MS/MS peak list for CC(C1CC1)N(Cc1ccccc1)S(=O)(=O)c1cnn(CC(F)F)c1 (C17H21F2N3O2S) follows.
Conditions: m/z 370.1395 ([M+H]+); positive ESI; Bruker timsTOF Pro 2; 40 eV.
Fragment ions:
│ m/z (Th) │ Rel. Int. │ ion │
│ 91.0547 │ 100 │ C7H7+ │
│ 106.0646 │ 6 │ C7H8N+ │
│ 133.0579 │ 10 │ C5H7F2N2+ │
│ 167.9925 │ 2 │  │
│ 195.0038 │ 48 │ C5H5F2N2O2S+ │
│ 224.0279 │ 2 │ C12H6N3S+ │
│ 302.0766 │ 22 │ C12H14F2N3O2S+ │
Collision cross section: 178.4
